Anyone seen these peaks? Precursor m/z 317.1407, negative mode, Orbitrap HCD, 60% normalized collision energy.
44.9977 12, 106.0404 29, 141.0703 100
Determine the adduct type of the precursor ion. [M-H]-. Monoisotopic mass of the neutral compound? 318.1481. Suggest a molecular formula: C19H18N4O. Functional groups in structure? amide, benzene ring, imidazole, pyrazole. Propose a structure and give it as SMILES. O=C(Cc1cccc2ccccc12)NCCn1ccn2nccc12.
